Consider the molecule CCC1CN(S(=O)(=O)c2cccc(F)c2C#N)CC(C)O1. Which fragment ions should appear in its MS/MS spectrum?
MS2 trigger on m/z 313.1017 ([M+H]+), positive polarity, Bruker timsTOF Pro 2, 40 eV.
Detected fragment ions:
strong (>30%): 84.082 120.025 148.031 183.987 201.014
medium (5-30%): 70.066 72.082 100.076 114.092 122.041 129.115 133.046 134.040 135.049 138.036 160.056 162.060 167.991 177.082 241.045
CCS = 181.1
